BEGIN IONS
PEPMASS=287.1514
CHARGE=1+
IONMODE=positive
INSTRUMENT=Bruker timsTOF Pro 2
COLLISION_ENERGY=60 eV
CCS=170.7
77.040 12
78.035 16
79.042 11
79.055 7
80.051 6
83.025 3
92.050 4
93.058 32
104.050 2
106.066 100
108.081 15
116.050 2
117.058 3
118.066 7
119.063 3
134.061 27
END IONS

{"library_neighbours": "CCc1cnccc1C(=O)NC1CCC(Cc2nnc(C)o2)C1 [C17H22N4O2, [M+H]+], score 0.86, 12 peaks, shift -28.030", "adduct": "[M+H]+", "candidate_formulas": "C10H21F3N4S (+0.8 ppm), C15H18N4O2 (+4.0 ppm), C10H19ClN8 (+7.0 ppm), C14H22O6 (+8.7 ppm); 23 CHNOPSFCl formulas within 10 ppm", "formula": "C15H18N4O2", "fragments": "134.061 C8H8NO+; 118.066 C8H8N+; 108.081 C7H10N+; 106.066 C7H8N+; 93.058 C6H7N+; 79.042 C5H5N+; 78.035 C5H4N+; 77.040 C6H5+", "name": "3-ethyl-4-[3-(3-methyl-1,2,4-oxadiazol-5-yl)pyrrolidine-1-carbonyl]pyridine", "smiles": "CCc1cnccc1C(=O)N1CCC(c2nc(C)no2)C1"}
